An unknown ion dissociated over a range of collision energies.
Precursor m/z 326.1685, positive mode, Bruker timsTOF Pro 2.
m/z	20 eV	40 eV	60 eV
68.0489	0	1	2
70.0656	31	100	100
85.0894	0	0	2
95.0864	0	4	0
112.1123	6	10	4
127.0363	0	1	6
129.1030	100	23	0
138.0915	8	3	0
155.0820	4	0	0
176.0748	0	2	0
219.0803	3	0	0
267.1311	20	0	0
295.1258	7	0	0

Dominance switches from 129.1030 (C6H13N2O+) to 70.0656 (C4H8N+) across the collision energy range.
1. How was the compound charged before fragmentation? [M+H]+
2. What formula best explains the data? C16H21F2N3O2
3. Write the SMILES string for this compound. C(=O)(NCC(C)c1ccc(F)c(F)c1)N1CCCC1C(=O)NC
